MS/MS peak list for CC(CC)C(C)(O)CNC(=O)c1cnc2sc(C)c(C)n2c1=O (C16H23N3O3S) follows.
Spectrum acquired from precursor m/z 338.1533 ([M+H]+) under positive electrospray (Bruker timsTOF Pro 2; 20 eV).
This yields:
above 30% of base peak: m/z 207.0227	320.1428
5-30%: m/z 224.0493
below 5%: m/z 236.0489
CCS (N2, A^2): 178.1
